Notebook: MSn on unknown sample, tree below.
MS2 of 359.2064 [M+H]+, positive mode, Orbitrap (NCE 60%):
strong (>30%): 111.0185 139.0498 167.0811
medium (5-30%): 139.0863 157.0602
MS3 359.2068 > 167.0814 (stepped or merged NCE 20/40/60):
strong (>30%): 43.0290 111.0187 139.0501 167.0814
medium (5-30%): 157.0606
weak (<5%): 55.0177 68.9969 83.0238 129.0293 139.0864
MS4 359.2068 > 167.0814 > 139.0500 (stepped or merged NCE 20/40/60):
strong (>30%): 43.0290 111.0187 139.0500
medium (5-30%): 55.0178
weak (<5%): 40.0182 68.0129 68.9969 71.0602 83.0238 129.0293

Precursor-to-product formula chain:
C19H27N4O3+ -(C11H16N2O)-> C8H11N2O2+ -(C2H4)-> C6H7N2O2+
Which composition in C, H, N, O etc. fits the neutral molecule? C19H26N4O3
Structure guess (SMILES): N1(C(=O)c2cn(CC)nc2OCC)CCN(c2ccccc2OC)CC1
